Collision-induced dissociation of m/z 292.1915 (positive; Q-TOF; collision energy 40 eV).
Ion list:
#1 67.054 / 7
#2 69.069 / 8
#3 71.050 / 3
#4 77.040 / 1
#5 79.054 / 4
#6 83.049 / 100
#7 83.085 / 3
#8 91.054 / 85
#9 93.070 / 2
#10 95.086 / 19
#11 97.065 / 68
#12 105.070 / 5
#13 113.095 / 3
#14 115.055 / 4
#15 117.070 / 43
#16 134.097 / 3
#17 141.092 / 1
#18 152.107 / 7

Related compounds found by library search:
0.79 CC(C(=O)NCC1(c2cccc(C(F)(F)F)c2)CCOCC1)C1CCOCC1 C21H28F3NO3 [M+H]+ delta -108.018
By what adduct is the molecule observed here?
[M+H]+
Candidate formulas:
C17H25NO3 (+2.7 ppm), C15H22FN5 (-5.8 ppm), C11H26N5O2P (+6.2 ppm), C14H29NO3S (-8.9 ppm); 10 CHNOPSFCl formulas within 10 ppm
What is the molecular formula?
C17H25NO3
What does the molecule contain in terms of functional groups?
amide, alcohol, benzene ring
Any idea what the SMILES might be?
CC(C(=O)NC(CO)Cc1ccccc1)C1CCOCC1
